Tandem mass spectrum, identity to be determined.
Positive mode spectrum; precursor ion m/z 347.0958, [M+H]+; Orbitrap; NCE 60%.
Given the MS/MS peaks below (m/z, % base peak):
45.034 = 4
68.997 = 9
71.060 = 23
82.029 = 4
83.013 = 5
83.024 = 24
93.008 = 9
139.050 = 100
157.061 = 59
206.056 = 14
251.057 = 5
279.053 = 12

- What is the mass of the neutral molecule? 346.0889
- Which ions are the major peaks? 279.053 C11H8FN4O4+, 139.050 C6H7N2O2+, 93.008 C4HN2O+
- What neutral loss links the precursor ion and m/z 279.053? C2H6F2
- Anyone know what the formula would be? C13H13F3N4O4
- SMILES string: CCOC(=O)c1cnn(-c2nc(OC)cc(OC)n2)c1C(F)(F)F
